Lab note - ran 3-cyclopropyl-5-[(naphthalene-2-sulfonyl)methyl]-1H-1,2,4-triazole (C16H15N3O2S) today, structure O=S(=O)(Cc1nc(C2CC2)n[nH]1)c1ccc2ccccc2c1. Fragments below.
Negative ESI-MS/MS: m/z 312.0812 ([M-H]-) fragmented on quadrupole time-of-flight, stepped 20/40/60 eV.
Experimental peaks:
# Intense
127.055; 191.017
# Moderate
143.050
Collision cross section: 238.8
